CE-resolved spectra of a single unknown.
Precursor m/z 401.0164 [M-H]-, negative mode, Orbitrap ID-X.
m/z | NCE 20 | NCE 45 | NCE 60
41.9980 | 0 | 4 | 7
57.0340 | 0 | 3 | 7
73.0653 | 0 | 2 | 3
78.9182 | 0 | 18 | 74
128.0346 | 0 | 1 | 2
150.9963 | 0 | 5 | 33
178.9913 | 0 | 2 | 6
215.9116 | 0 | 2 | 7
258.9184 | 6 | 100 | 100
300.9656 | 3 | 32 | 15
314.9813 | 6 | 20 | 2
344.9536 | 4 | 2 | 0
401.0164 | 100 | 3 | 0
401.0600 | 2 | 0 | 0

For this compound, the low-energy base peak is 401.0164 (C15H18BrN2O4S-) and the high-energy base peak is 258.9184 (C7H4BrN2O2S-).
FRAGMENTS	300.9656 C10H10BrN2O2S-, 258.9184 C7H4BrN2O2S-, 150.9963 C6H3N2OS-, 78.9182 Br-
FORMULA	C15H19BrN2O4S
SMILES	Cc1c(Br)sc2[nH]c(=O)n(C(C)(C)C(=O)OC(C)(C)C)c(=O)c12
